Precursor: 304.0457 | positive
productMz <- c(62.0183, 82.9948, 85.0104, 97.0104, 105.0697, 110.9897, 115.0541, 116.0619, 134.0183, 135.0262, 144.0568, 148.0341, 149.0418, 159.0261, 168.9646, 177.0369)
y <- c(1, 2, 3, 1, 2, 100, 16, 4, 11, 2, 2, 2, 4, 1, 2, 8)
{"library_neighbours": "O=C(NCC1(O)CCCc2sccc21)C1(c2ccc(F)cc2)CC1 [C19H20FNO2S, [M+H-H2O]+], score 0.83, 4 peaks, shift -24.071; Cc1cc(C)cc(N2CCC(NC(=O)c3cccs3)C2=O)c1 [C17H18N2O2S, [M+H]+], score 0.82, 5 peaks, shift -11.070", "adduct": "[M+H]+", "candidate_formulas": "C15H13NO2S2 (-1.1 ppm), C10H5F4N5O2 (+1.6 ppm), C14H13Cl2F2N (-2.9 ppm), C15H8ClF2N3 (+3.1 ppm), C10H13F4NOS2 (+3.2 ppm); 28 CHNOPSFCl formulas within 5 ppm", "formula": "C15H13NO2S2", "fragments": "177.0369 C10H9OS+; 149.0418 C9H9S+; 134.0183 C8H6S+; 110.9897 C5H3OS+", "smiles": "O=C(NCCc1ccc(-c2ccoc2)s1)c1ccsc1", "instrument": "Orbitrap ID-X", "collision_energy": "NCE 60"}
